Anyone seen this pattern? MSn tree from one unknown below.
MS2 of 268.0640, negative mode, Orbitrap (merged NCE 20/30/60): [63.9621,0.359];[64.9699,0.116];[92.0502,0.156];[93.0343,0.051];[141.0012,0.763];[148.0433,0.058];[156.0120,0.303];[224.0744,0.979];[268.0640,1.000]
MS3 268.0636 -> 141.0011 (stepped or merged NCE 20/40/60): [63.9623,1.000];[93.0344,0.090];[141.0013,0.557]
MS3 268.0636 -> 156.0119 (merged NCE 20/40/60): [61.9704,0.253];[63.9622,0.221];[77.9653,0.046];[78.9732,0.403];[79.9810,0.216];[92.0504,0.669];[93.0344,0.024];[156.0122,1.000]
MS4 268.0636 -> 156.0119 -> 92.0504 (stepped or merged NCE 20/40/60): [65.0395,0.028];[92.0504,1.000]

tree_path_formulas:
C12H14NO4S- -(C6H9NO2)-> C6H5O2S-
C12H14NO4S- -(C6H8O2)-> C6H6NO2S- -(O2S)-> C6H6N-
- Adduct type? [M-H]-
- Predicted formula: C12H15NO4S
- Deduced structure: O=C(O)C1CCN(S(=O)(=O)c2ccccc2)CC1
